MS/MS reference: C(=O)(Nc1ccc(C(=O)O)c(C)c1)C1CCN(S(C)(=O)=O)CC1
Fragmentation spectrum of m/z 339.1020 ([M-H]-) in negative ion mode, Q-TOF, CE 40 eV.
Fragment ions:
mass | I(rel)
78.973 | 6
78.986 | 6
93.997 | 40
106.066 | 87
150.057 | 11
162.059 | 2
217.135 | 100
261.123 | 73
CCS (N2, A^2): 193.1
